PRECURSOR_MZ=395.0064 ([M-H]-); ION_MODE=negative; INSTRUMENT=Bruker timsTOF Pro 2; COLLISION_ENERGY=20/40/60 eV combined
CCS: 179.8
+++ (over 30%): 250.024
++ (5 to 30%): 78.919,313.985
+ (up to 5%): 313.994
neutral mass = 396.0143
fragments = 313.985 C12H13BrNO2S-; 250.024 C12H13BrN-; 78.919 Br-
diagnostic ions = 78.919 = bromide
formula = C16H17BrN2O3S
rdbe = 9
name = (4aS,9aS)-6-bromo-9-[(1,2-oxazol-3-yl)methanesulfonyl]-2,3,4,4a,9,9a-hexahydro-1H-carbazole
smiles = O=S(=O)(Cc1ccon1)N1c2ccc(Br)cc2C2CCCCC21
